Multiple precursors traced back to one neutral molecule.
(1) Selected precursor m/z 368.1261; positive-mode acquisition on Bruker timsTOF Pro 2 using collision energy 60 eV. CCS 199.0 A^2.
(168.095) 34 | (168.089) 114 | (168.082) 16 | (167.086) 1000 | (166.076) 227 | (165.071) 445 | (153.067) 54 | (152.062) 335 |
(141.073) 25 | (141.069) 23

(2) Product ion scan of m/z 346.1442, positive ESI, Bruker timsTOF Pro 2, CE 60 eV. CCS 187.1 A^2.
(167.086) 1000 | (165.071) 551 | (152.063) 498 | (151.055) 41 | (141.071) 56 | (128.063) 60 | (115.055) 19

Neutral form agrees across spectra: 345.1369 from 368.1261 as [M+Na]+; 345.1369 from 346.1442 as [M+H]+.
Question: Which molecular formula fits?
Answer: C22H19NO3
Question: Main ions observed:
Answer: from the [M+Na]+ precursor, 168.095 C13H12+; 167.086 C13H11+; 165.071 C13H9+; 152.062 C12H8+
Question: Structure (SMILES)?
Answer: c1cc(COC(=O)c2cc3c([nH]c2=O)CCC3)ccc1-c1ccccc1
